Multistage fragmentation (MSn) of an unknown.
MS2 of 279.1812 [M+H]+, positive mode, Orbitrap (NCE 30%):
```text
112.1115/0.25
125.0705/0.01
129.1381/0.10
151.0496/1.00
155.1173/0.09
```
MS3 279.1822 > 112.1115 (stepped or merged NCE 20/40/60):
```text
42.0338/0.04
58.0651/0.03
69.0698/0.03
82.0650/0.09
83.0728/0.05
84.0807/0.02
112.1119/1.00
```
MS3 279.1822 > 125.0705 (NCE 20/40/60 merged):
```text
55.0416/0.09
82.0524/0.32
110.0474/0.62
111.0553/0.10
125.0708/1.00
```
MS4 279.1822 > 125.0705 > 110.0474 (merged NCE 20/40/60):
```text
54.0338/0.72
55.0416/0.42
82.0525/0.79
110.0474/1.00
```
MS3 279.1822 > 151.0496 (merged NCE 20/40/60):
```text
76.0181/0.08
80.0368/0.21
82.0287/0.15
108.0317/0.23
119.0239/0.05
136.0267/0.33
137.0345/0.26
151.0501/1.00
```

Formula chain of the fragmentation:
C14H23N4O2+ -(C7H9N3O2)-> C7H14N+
C14H23N4O2+ -(C8H14N2O)-> C6H9N2O+ -(CH3)-> C5H6N2O+
C14H23N4O2+ -(C7H16N2)-> C7H7N2O2+
Suggest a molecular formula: C14H22N4O2
Proposed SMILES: COc1ccc(NC(=O)NCC2CCN(C)CC2)cn1
